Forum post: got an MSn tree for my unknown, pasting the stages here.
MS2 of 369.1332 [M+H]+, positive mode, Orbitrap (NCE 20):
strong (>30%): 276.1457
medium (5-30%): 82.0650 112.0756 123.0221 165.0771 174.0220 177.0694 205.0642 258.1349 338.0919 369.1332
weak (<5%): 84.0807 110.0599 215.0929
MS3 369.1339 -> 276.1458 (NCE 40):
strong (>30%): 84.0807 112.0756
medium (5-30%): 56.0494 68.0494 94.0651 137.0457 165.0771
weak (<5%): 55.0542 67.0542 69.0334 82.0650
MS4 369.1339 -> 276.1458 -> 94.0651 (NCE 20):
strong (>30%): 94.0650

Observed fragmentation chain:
C14H21N6O4S+ -(CH3NO2S)-> C13H18N5O2+
Question: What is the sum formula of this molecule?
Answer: C14H20N6O4S
Question: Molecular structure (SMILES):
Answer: CCOc1cnc(-c2noc(C3CCN(S(=O)(=O)NC)CC3)n2)cn1
